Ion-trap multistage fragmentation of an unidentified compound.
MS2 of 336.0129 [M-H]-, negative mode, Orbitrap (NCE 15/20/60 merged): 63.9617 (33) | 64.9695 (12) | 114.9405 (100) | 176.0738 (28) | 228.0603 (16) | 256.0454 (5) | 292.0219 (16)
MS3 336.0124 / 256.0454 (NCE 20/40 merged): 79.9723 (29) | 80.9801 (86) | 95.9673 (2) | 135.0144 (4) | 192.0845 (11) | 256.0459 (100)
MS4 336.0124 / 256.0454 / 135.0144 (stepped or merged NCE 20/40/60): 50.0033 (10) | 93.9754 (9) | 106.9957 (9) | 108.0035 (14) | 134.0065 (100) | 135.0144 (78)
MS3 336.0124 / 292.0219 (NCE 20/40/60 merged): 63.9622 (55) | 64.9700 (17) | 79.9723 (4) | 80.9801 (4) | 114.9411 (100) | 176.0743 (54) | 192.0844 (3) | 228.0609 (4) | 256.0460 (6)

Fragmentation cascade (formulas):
C12H15ClNO4S2-, minus CHClO2 gives C11H14NO2S2-
C12H15ClNO4S2-, minus CO2 gives C11H15ClNO2S2-
- What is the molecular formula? C12H16ClNO4S2
- 2D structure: CC1CC(C)CN(S(=O)(=O)c2cc(C(=O)O)c(Cl)s2)C1
